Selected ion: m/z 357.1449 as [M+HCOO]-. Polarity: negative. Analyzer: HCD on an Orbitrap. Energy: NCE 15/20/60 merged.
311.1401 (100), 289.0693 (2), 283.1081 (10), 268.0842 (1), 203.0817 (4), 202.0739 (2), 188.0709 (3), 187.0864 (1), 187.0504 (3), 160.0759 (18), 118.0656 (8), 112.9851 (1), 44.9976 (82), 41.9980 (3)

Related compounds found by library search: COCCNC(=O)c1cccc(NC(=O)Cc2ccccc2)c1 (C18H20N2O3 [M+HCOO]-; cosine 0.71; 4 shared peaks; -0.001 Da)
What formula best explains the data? C18H20N2O3
Molecular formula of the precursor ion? C19H21N2O5-
Give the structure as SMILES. CC(=O)Nc1ccc(C2(C(=O)NCc3ccco3)CCC2)cc1
What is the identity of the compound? 1-(4-ACETAMIDOPHENYL)-N-[(FURAN-2-YL)METHYL]CYCLOBUTANE-1-CARBOXAMIDE
